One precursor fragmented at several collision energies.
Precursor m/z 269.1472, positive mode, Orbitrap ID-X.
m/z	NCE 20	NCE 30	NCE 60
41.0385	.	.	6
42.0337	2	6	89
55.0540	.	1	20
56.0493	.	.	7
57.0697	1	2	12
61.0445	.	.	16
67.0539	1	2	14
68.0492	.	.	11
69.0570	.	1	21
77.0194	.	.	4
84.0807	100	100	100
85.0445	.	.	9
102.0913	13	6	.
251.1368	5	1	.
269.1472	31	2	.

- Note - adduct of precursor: [M+H]+
- Fragment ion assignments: 102.0913 C5H12NO+, 84.0807 C5H10N+, 69.0570 C4H7N+, 68.0492 C4H6N+, 67.0539 C5H7+, 57.0697 C4H9+, 55.0540 C4H7+, 42.0337 C2H4N+
- Molecular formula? C11H19F3N2O2
- SMILES: CCC1(O)CN(C(=O)NC(C(C)C)C(F)(F)F)C1
